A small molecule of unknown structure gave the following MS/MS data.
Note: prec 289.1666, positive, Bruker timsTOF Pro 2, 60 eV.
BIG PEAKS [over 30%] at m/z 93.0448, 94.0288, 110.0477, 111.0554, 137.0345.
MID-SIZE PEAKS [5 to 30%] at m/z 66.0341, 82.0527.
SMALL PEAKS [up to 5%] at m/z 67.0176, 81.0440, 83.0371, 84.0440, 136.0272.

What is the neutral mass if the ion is [M+H]+? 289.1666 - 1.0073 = 288.1593 Da.
Only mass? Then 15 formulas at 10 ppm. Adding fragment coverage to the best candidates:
C12H21FN4O3 -1.5 ppm, 85%
C15H20N4O2 +2.4 ppm, 99%
C13H25N2O3P -3.3 ppm, 85%
C8H17FN10O +7.8 ppm, 85%
Given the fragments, C15H20N4O2 is the most plausible formula (+2.4 ppm; RDBE 8).
Peak-by-peak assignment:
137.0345 C6H5N2O2+, loss of C9H16N2
111.0554 C5H7N2O+, loss of C10H14N2O
110.0477 C5H6N2O+, loss of C10H15N2O
94.0288 C5H4NO+, loss of C10H17N3O
93.0448 C5H5N2+, loss of C10H16N2O2
Verdict: CC1(NC(=O)Nc2ncccc2OCCCC#N)CCC1 (formula C15H20N4O2).
